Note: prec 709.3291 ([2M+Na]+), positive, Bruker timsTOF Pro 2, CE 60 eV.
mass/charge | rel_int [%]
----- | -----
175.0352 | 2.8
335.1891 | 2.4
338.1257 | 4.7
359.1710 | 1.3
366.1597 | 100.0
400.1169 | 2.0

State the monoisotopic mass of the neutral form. 343.1696. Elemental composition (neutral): C19H22FN3O2.
